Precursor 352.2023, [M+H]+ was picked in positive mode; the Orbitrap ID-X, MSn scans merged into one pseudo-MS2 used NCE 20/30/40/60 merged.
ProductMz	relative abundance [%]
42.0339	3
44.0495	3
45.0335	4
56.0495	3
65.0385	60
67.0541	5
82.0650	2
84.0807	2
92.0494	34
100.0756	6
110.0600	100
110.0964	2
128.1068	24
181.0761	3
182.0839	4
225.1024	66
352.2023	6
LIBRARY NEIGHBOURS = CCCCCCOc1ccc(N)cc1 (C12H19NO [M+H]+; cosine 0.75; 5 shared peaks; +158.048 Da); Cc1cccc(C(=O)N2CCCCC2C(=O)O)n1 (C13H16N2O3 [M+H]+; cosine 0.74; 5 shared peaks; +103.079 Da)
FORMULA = C21H25N3O2
DIAGNOSTIC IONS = 100.0756 = methylene-morpholinium
SMILES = Cc1ccc(Cc2ccccn2)cc1NC(=O)N1CCOC2(CCC2)C1
